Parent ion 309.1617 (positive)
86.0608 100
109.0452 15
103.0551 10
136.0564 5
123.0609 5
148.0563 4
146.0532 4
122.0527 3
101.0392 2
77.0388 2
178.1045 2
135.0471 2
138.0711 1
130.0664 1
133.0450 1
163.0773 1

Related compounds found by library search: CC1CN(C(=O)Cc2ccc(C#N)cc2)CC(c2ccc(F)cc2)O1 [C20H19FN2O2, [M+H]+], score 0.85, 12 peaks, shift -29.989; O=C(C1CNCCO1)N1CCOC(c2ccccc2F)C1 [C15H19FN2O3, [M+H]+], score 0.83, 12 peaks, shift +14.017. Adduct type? [M+H]+. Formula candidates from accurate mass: C16H21FN2O3 (+2.6 ppm), C12H20N8S (+4.1 ppm), C10H22FN6O2P (+6.0 ppm), C13H22F6O (-9.9 ppm); 28 CHNOPSFCl formulas within 10 ppm. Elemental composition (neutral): C16H21FN2O3. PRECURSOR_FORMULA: C16H22FN2O3+. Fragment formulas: 148.0563 C9H7FN+; 146.0532 C10H7F+; 136.0564 C8H7FN+; 123.0609 C8H8F+; 109.0452 C7H6F+; 86.0608 C4H8NO+. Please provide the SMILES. CC1CN(C(=O)C2COCCN2)CC(c2ccc(F)cc2)O1. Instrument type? Bruker timsTOF Pro 2. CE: 60 eV. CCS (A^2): 165.9.
